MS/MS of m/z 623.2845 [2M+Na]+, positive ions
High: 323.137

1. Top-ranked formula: C17H20N2O3
2. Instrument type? Bruker timsTOF Pro 2
3. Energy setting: stepped 20/40/60 eV
4. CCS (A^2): 236.7
